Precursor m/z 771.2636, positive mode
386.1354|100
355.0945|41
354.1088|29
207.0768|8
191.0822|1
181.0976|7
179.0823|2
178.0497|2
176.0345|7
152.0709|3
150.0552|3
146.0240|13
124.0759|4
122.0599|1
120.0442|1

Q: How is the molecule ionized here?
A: [2M+H]+
Q: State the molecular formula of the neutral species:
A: C19H19N3O6
Q: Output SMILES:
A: CNC(=O)c1ccc(OC)c(NC(=O)C(=O)Nc2ccc(C(=O)OC)cc2)c1
Q: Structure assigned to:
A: methyl 4-({[2-methoxy-5-(methylcarbamoyl)phenyl]carbamoyl}formamido)benzoate
Q: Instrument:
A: Bruker timsTOF Pro 2
Q: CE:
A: stepped 20/40/60 eV
Q: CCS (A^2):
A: 279.4
